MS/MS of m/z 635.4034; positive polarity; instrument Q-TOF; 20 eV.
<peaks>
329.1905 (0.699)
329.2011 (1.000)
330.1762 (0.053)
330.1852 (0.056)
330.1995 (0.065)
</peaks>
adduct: [2M+Na]+
formula: C16H26N4O2
